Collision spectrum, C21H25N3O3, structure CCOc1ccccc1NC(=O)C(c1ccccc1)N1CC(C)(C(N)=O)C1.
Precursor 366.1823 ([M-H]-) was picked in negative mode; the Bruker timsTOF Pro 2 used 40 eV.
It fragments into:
#mass  Relative intensity
118.066  100.0
134.025  62.3
108.046  36.0
116.050  20.0
171.069  13.8
281.131  10.2
77.039  8.0
102.035  8.0
